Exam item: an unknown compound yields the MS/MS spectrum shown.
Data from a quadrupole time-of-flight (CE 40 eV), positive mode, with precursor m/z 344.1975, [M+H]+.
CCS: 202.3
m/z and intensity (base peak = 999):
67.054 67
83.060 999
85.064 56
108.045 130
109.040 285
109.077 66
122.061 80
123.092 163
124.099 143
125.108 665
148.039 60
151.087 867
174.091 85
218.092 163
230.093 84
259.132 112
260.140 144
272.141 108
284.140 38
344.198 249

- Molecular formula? C19H25N3O3
- Which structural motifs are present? amide; benzene ring; pyrazole
- What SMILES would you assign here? c1cc(NC(=O)c2cc(C(C)C)nn2C)ccc1OCC1CCOC1
